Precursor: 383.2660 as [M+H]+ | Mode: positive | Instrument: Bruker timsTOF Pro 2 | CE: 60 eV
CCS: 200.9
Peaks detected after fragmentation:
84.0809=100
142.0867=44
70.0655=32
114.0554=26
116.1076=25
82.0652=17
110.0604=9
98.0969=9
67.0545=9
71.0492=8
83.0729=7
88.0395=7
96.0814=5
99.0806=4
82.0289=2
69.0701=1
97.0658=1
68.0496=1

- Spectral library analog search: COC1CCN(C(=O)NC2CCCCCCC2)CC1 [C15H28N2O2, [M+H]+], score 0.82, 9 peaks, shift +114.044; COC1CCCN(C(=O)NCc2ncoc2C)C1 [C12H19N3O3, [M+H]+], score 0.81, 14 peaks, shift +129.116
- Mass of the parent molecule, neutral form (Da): 382.2580
- From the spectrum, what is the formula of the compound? C19H34N4O4
- Which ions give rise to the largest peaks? 142.0867 C7H12NO2+; 116.1076 C6H14NO+; 114.0554 C5H8NO2+; 110.0604 C6H8NO+; 98.0969 C6H12N+; 84.0809 C5H10N+; 82.0652 C5H8N+; 70.0655 C4H8N+
- Compound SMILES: COC1CCN(C(=O)NCC2(NC(=O)N3CCC(OC)CC3)CCC2)CC1
